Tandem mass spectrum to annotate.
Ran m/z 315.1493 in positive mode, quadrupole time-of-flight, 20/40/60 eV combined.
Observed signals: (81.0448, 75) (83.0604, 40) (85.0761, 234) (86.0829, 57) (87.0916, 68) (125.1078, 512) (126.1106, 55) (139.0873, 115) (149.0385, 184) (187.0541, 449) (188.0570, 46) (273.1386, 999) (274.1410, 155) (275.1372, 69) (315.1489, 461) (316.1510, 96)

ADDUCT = [M+H]+
FORMULA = C13H22N4O3S
NAME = 1-{4-[(5-tert-butyl-1H-pyrazol-4-yl)sulfonyl]piperazin-1-yl}ethan-1-one
SMILES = CC(=O)N1CCN(S(=O)(=O)c2cn[nH]c2C(C)(C)C)CC1
